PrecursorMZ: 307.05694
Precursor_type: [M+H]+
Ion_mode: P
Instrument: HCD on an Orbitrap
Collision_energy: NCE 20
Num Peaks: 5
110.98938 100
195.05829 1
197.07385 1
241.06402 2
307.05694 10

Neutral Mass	306.0497
Formula	C14H14N2O2S2
Smiles	O=C(c1cccs1)N1CCN(C(=O)c2cccs2)CC1
